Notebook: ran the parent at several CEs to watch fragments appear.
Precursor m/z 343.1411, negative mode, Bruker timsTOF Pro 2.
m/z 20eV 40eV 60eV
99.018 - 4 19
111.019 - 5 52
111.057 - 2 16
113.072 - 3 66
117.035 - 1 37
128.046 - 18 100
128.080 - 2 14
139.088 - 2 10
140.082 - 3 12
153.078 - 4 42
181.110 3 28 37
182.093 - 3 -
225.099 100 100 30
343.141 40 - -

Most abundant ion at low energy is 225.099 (C9H13N4O3-); at high energy it is 128.046 (C4H6N3O2-).
1. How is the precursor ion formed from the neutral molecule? [M-H]-
2. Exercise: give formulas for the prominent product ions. 225.099 C9H13N4O3-, 181.110 C8H13N4O-, 153.078 C6H9N4O-, 140.082 C6H10N3O-, 128.046 C4H6N3O2-, 117.035 C8H5O-, 113.072 C5H9N2O-, 111.057 C5H7N2O-
3. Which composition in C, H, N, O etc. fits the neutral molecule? C17H20N4O4
4. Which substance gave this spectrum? N-[2-(5-oxo-2,5-dihydro-1,2,4-oxadiazol-3-yl)ethyl]-1-(2-phenylacetyl)pyrrolidine-2-carboxamide
5. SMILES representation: O=C(NCCc1nc(=O)o[nH]1)C1CCCN1C(=O)Cc1ccccc1
